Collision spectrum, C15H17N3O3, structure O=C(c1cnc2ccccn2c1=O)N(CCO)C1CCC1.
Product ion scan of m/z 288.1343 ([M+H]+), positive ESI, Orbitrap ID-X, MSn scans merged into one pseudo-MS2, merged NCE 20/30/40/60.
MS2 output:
51.023 11
55.054 29
78.034 17
96.044 100
98.096 97
105.045 25
114.091 10
123.055 43
147.055 8
172.051 20
173.035 64
175.051 10
191.045 47
216.077 33
270.124 38
288.135 13
